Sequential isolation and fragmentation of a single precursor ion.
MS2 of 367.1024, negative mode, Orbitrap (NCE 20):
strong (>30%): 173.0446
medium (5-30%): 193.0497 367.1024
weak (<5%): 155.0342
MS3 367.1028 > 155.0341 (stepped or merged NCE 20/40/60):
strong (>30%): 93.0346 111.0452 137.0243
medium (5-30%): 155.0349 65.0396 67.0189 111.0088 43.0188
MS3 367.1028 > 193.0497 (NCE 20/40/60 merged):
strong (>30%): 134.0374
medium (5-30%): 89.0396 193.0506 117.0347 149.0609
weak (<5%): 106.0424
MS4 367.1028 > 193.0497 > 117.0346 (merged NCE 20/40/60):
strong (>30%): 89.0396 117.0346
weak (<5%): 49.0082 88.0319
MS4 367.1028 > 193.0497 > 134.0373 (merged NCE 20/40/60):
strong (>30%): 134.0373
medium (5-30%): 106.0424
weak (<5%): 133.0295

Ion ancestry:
C17H19O9- -(C10H12O5)-> C7H7O4-
C17H19O9- -(C7H10O5)-> C10H9O4- -(C2H4O3)-> C8H5O-
C17H19O9- -(C7H10O5)-> C10H9O4- -(C2H3O2)-> C8H6O2-
1. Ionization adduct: [M-H]-
2. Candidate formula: C17H20O9
3. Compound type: Organic oxygen compounds > Organooxygen compounds > Alcohols and polyols
4. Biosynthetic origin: Shikimates and Phenylpropanoids; Phenylpropanoids (C6-C3)
5. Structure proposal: COc1cc(C=CC(=O)OC2C(O)CC(O)(C(=O)O)CC2O)ccc1O
6. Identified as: 4-Feruloylquinic acid
